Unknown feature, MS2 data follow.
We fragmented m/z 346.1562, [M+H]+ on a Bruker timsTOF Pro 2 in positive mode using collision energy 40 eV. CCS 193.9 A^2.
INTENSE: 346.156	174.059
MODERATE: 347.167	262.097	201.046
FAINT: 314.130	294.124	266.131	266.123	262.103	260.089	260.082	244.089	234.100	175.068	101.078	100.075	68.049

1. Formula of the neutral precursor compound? C18H20FN3O3
2. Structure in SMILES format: COCC1CC(OC)CN1C(=O)c1ccc(-c2cncnc2)cc1F
